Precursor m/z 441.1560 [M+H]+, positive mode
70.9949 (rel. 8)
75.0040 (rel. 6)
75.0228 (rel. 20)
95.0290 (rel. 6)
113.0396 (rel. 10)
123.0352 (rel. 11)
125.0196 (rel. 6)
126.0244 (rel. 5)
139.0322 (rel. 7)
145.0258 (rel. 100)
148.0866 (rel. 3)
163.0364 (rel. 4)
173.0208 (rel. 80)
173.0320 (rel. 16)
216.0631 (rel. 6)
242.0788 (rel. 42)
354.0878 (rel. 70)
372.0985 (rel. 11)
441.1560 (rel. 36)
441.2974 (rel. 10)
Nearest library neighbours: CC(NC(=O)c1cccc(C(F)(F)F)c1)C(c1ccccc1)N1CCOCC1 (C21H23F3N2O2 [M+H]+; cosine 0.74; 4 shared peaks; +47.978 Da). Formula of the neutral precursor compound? C20H23F3N4O2S. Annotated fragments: 354.0878 C16H15F3N3OS+; 173.0208 C8H4F3O+; 145.0258 C7H4F3+. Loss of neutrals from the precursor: C4H9NO (morpholine) to 354.0878. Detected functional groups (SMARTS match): amide; tertiary amine; benzene ring; piperazine; morpholine; thiazole; trifluoromethyl. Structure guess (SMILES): O=C(c1cccc(C(F)(F)F)c1)N1CCN(c2nc(CN3CCOCC3)cs2)CC1. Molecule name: 4-[(2-{4-[3-(TRIFLUOROMETHYL)BENZOYL]PIPERAZIN-1-YL}-1,3-THIAZOL-4-YL)METHYL]MORPHOLINE. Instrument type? Orbitrap ID-X, MSn scans merged into one pseudo-MS2. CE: stepped or merged NCE 20/40/45/60.
